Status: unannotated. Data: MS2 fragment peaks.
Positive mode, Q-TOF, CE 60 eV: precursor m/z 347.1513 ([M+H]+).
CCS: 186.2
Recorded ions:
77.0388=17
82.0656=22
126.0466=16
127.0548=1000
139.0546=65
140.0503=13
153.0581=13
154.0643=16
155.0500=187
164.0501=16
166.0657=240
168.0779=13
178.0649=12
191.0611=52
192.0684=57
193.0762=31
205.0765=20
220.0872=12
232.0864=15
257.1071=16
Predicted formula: C20H18N4O2
Connectivity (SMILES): N#Cc1nc(-c2cccc3ccccc23)oc1N1CCC(C(N)=O)CC1
